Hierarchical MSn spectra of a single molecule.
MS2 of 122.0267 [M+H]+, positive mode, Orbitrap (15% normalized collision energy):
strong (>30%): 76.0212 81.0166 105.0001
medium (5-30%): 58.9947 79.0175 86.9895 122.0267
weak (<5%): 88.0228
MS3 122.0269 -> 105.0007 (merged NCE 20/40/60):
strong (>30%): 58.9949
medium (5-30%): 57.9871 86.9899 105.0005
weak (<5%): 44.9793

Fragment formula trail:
C3H8NO2S+ -(H3N)-> C3H5O2S+
formula	C3H7NO2S
np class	Amino acids and Peptides / Small peptides
smiles	NC(CS)C(=O)O
name	L-cysteine
reported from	Homo sapiens, Escherichia coli, Spinacia oleracea, Gossypium hirsutum and 4 more
